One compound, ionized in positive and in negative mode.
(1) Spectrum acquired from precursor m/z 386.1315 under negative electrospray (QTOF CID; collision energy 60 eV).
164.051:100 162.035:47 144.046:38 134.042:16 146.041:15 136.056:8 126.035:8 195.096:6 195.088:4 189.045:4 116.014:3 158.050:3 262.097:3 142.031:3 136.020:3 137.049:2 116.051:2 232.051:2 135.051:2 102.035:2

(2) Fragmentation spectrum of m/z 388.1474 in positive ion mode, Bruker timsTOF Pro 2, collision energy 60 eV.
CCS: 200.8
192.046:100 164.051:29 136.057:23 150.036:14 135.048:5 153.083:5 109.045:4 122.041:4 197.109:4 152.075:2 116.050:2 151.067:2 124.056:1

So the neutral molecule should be 387.1388 from 386.1315 as [M-H]-; 387.1401 from 388.1474 as [M+H]+.
Formula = C20H19F2N3O3
Fragments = from the [M+H]+ precursor, 192.046 C10H7FNO2+; 153.083 C8H10FN2+; 109.045 C7H6F+
Smiles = O=C1CCc2cc(C(=O)Nc3cc(F)cc(N4CCOCC4)c3)c(F)cc2N1
